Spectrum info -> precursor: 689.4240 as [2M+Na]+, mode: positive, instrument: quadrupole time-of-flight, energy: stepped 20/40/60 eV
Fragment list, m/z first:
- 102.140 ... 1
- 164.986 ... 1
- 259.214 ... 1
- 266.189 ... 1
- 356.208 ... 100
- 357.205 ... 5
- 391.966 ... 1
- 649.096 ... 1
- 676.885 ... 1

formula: C17H27N5O2
precursor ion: C34H54N10NaO4+
